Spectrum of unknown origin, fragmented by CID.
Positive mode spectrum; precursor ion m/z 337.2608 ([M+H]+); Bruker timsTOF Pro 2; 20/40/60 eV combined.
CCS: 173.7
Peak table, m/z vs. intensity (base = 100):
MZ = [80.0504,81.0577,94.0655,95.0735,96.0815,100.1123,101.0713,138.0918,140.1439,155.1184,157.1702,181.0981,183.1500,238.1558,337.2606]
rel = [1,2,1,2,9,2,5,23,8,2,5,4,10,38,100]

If [M+H]+ is correct, the neutral compound is 337.2608 - 1.0073 = 336.2535 Da.
11 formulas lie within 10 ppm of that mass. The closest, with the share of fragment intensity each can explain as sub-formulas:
C11H32N10S +0.9 ppm, 62%
C18H32N4O2 +3.0 ppm, 99%
C11H29FN10O +7.6 ppm, 40%
In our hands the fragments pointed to C18H32N4O2: +3.0 ppm, RDBE 5.
Peak-by-peak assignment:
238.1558 C12H20N3O2+, loss of C6H13N
183.1500 C10H19N2O+, loss of C8H14N2O
157.1702 C9H21N2+, loss of C9H12N2O2
140.1439 C9H18N+, loss of C9H15N3O2
138.0918 C8H12NO+, loss of C10H21N3O
101.0713 C4H9N2O+, loss of C14H24N2O
96.0815 C6H10N+, loss of C12H23N3O2
Pretty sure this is Cc1noc(C)c1C(C)CNC(=O)NCC(C)N1CCC(C)CC1 - formula checks out as C18H32N4O2.
